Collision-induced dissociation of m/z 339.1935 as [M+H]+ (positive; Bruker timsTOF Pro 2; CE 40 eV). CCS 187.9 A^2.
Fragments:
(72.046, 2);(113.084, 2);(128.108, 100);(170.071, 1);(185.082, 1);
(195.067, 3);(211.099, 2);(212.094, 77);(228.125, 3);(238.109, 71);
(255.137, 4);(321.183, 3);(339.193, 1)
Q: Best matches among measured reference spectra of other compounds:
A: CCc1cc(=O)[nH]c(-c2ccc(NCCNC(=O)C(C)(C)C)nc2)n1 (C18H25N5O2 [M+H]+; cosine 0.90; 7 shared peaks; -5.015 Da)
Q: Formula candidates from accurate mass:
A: C18H22N6O (+2.1 ppm), C14H30N2O5S (-3.9 ppm), C20H31ClS (+8.1 ppm); 35 CHNOPSFCl formulas within 10 ppm
Q: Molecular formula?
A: C18H22N6O
Q: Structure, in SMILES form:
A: CC(C)(C)C(=O)NCCNc1ncnc2c1ncn2-c1ccccc1
